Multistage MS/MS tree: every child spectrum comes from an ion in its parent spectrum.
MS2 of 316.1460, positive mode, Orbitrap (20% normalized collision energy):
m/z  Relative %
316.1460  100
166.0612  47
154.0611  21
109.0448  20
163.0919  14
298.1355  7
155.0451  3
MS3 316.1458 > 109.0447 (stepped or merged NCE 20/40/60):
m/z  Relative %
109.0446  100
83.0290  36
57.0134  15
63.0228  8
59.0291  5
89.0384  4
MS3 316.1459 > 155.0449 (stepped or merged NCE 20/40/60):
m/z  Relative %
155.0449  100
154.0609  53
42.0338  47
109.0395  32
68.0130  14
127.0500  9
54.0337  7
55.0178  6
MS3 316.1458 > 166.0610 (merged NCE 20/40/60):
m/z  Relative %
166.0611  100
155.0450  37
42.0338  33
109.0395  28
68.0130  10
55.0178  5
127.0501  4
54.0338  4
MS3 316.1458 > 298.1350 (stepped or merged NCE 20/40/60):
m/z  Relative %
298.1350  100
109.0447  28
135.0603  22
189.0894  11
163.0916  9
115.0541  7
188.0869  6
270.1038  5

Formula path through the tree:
C17H19FN3O2+ -(C10H13N3O2)-> C7H6F+
C17H19FN3O2+ -(C10H11F)-> C7H8N3O2+
C17H19FN3O2+ -(H2O)-> C17H17FN3O+
{"adduct": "[M+H]+", "formula": "C17H18FN3O2", "smiles": "C(c1ccc(F)cc1)C1CCCN1C(=O)c1cc(OC)ncn1"}
